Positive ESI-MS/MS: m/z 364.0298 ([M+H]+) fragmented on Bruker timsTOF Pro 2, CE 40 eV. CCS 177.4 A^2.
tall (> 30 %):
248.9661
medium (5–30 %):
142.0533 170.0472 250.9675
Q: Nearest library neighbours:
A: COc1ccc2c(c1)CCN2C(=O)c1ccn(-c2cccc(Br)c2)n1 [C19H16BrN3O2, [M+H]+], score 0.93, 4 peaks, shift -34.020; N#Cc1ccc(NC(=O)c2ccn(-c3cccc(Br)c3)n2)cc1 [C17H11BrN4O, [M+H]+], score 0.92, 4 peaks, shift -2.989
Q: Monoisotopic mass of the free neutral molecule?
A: 363.0219
Q: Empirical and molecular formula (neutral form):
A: C15H14BrN3O3
Q: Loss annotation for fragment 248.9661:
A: C5H9NO2
Q: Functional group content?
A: carboxylic acid; amide; benzene ring; pyrrolidine; pyrazole; aryl bromide
Q: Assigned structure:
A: O=C(O)C1CCCN1C(=O)c1cnn(-c2cccc(Br)c2)c1
